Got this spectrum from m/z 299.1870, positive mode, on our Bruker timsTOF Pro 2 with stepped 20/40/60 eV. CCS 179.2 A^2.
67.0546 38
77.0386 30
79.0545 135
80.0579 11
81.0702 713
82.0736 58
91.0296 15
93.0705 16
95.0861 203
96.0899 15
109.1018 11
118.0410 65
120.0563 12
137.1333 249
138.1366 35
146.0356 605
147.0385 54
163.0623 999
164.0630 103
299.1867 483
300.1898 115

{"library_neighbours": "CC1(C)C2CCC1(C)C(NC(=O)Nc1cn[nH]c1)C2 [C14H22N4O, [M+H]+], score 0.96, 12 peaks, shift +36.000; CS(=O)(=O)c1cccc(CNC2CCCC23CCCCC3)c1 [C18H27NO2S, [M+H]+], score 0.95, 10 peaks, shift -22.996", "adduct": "[M+H]+", "formula": "C17H22N4O", "fragments": "163.0623 C7H7N4O+, 146.0356 C7H4N3O+, 81.0702 C6H9+", "name": "N-{1,7,7-trimethylbicyclo[2.2.1]heptan-2-yl}imidazo[1,2-a]pyrimidine-2-carboxamide", "smiles": "CC1(C)C2CCC1(C)C(NC(=O)c1cn3cccnc3n1)C2"}
